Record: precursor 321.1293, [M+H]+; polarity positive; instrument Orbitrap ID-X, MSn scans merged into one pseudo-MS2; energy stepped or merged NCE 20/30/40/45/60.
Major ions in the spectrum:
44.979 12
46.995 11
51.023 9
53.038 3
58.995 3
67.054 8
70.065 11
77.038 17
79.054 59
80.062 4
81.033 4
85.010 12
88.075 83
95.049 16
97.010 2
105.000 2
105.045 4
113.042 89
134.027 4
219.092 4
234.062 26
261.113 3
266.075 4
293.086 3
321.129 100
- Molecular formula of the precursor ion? C13H25N2O3S2+
- Assign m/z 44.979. CHS+
- From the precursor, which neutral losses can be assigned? C4H9NO (morpholine) to 234.062
- Give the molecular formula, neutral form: C13H24N2O3S2
- Functional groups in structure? tertiary amine, sulfonamide, thioether, morpholine
- SMILES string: O=S(=O)(NCC1(N2CCOCC2)CCSCC1)C1CC1
